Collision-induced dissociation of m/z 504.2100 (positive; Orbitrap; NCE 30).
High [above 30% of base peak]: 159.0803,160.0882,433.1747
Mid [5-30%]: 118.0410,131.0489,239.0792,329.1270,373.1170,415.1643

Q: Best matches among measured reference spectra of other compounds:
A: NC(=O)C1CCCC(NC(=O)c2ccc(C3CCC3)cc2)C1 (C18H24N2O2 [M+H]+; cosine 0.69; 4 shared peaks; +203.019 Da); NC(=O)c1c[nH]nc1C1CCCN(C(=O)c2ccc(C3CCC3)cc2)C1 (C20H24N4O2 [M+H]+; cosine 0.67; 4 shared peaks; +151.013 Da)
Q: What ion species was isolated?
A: [M+H]+
Q: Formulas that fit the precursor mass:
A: C26H28F3N3O4 (-0.9 ppm), C18H30ClF4N7O3 (-1.5 ppm), C23H28F2N7O2P (+3.4 ppm), C19H35ClFN3O9 (-3.7 ppm), C30H34NO2PS (-4.1 ppm); 145 CHNOPSFCl formulas within 5 ppm
Q: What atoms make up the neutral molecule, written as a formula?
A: C26H28F3N3O4
Q: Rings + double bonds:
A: 13
Q: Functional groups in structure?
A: carboxylic acid, amide, benzene ring, pyrazole, trifluoromethyl
Q: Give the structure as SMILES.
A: CCCC(Oc1cc(C)c(-n2cc(C(F)(F)F)cn2)c(C)c1)c1ccc(C(=O)NCCC(=O)O)cc1
Q: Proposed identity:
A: glucagon receptor antagonists-4
